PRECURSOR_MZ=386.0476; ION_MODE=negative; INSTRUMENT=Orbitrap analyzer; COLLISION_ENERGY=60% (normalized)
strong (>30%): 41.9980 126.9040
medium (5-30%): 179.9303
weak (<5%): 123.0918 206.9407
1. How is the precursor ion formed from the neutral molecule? [M-H]-
2. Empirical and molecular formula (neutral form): C13H18IN5O
3. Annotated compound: N-[(5-tert-butyl-1H-pyrazol-3-yl)methyl]-4-iodo-1-methyl-1H-pyrazole-5-carboxamide
4. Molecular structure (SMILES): Cn1ncc(I)c1C(=O)NCc1cc(C(C)(C)C)n[nH]1
